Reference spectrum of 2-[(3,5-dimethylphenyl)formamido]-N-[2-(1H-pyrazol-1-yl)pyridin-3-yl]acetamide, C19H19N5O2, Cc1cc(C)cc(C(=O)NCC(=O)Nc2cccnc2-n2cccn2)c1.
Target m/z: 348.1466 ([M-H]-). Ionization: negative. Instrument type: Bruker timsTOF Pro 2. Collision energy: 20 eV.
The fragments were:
|| m/z || Relative ||
|| 132.057 || 5 ||
|| 159.068 || 55 ||
|| 188.072 || 46 ||
|| 280.109 || 11 ||
|| 348.146 || 100 ||
